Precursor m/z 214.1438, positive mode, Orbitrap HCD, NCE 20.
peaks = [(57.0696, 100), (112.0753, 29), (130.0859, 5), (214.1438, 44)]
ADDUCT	[M+H]+
NEUTRAL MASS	213.1365
CANDIDATE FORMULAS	C11H19NO3 (+0.1 ppm)
FORMULA	C11H19NO3
FRAGMENTS	130.0859 C6H12NO2+; 112.0753 C6H10NO+; 57.0696 C4H9+
RDBE	3
GROUPS	carboxylic acid, amide, piperidine
SMILES	O=C(O)C1CCN(C(=O)C(C)(C)C)CC1
NAME	1-(2,2-dimethylpropanoyl)piperidine-4-carboxylic acid
